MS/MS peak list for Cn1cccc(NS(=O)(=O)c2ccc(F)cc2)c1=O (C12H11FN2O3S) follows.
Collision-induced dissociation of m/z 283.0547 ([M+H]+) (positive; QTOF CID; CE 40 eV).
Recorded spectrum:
strong (>30%): 124.064 [C6H8N2O+]
medium (5-30%): 81.045 [C4H5N2+] 95.061 [C5H7N2+] 96.068 [C5H8N2+]
Collision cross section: 155.2
